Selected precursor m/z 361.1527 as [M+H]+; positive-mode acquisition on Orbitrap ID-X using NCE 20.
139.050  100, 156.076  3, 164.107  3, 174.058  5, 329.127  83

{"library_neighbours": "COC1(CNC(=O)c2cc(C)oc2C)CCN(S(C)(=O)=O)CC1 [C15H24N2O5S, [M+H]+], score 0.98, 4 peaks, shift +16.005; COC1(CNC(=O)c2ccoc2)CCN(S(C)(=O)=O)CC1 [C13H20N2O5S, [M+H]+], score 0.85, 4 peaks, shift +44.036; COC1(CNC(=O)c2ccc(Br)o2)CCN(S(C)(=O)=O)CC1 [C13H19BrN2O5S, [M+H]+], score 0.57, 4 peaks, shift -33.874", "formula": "C14H24N4O5S", "smiles": "COc1nn(C)cc1C(=O)NCC1(OC)CCN(S(C)(=O)=O)CC1"}
